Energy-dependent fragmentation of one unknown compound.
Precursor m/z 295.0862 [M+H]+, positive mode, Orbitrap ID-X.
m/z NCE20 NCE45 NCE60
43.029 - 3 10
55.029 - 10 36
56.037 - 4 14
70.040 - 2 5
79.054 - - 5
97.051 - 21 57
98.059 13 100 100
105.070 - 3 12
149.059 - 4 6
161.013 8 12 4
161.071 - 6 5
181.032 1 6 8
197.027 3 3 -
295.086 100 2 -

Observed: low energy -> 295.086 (C12H15N4O3S+) base peak; high energy -> 98.059 (C3H6N4+) base peak.
Fragments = 161.013 C3H5N4O2S+, 105.070 C8H9+, 98.059 C3H6N4+, 97.051 C3H5N4+
Formula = C12H14N4O3S
Smiles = C1CCOc2ccc(S(=O)(=O)Nc3cnnn3C)cc21
